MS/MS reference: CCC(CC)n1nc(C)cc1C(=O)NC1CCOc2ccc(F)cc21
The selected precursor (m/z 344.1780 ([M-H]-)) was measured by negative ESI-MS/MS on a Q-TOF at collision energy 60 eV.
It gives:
111.025 100 C6H4FO-
81.045 57 C4H5N2-
136.020 36 C7H3FNO-
138.036 19 C7H5FNO-
110.097 6
138.041 3
229.088 3 C12H11N3O2-
91.017 3 C6H3O-
Collision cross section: 208.8
